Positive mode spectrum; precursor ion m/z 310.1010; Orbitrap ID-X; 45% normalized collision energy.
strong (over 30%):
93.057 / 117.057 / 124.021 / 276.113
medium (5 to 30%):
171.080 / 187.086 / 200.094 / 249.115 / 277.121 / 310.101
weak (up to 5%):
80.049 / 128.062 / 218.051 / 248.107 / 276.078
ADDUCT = [M+H]+
FORMULA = C17H15N3OS
SMILES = COc1cccc(-c2ccc(SCc3ccncc3)nn2)c1
